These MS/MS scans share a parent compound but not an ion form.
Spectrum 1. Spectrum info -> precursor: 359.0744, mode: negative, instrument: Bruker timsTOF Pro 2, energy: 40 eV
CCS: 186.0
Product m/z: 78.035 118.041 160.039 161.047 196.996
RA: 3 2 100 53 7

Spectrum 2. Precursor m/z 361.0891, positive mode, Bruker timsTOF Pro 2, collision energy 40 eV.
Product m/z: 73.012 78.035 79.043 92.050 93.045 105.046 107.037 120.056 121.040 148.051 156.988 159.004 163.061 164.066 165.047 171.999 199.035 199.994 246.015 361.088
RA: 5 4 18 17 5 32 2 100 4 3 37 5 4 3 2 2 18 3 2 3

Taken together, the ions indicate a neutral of 360.0817 from 359.0744 as [M-H]-; 360.0818 from 361.0891 as [M+H]+.
1. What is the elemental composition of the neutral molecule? C17H17ClN4OS
2. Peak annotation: from the [M+H]+ precursor, 199.035 C10H12ClS+; 159.004 C7H8ClS+; 156.988 C7H6ClS+; 120.056 C6H6N3+; 79.043 C5H5N+
3. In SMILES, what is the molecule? c1(NCc2c(Cl)cccc2SC(C)C)nnc(-c2ccncc2)o1
